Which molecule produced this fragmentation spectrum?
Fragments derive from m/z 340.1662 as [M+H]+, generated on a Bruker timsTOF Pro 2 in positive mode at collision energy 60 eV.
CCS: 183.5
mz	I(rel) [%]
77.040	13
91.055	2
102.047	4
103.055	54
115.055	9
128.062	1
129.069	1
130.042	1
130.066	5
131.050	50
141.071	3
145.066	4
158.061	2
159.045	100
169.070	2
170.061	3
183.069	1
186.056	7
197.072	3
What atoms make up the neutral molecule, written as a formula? C19H21N3O3. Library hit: 1-{[2-(3-ethoxy-3-methylazetidine-1-carbonyl)-1-benzofuran-3-yl]methyl}-1H-pyrazole. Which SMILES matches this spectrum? CCOC1(C)CN(C(=O)c2oc3ccccc3c2Cn2cccn2)C1.
